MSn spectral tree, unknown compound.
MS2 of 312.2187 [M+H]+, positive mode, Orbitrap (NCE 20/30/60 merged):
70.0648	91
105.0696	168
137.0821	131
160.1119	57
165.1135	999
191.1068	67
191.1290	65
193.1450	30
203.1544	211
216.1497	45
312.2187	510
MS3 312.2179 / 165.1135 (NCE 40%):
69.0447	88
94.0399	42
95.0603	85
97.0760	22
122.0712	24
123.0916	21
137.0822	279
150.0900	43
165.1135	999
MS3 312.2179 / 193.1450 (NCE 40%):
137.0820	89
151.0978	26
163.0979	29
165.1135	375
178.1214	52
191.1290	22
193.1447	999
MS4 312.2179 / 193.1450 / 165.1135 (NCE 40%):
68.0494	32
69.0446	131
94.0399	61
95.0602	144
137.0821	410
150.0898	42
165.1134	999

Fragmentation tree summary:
C18H26N5+, minus C10H13N gives C8H13N4+
C18H26N5+, minus C8H9N gives C10H17N4+, minus C2H4 gives C8H13N4+
{"formula": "C18H25N5", "smiles": "CCNc1ccnc(N2CCN(CCc3ccccc3)CC2)n1"}
